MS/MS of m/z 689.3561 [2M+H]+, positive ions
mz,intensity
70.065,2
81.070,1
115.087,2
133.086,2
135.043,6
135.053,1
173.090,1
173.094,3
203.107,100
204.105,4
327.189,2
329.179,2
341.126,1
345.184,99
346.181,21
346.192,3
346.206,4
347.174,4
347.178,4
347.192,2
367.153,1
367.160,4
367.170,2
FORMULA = C19H24N2O4
FRAGMENTS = 203.107 C13H15O2+, 135.043 C8H7O2+
SMILES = O=C1NCCCC1NC(=O)C1(c2ccc3c(c2)OCO3)CCCCC1
INSTRUMENT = Bruker timsTOF Pro 2
COLLISION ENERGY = stepped 20/40/60 eV
CCS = 260.0
